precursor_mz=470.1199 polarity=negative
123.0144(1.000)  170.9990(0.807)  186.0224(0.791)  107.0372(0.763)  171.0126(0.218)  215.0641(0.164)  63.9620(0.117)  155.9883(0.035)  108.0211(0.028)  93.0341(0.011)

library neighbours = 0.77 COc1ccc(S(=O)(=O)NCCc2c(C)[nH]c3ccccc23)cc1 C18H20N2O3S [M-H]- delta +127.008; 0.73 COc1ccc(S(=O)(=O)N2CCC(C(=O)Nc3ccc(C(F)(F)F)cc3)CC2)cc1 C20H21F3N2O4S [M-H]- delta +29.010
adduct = [M-H]-
neutral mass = 471.1286
candidate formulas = C23H25N3O4S2 (-3.1 ppm), C23H17N7O5 (-4.1 ppm), C18H28F2NO7PS (-4.3 ppm); 162 CHNOPSFCl formulas within 5 ppm
formula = C23H25N3O4S2
name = BI-6C9
smiles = COc1ccc(S(=O)(=O)NCCCC(=O)Nc2ccc(Sc3ccc(N)cc3)cc2)cc1
instrument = Orbitrap ID-X
collision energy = NCE 60
